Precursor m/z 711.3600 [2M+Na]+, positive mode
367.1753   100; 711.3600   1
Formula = C18H24N4O3
Instrument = Bruker timsTOF Pro 2
Collision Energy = 20 eV
Ccs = 260.9
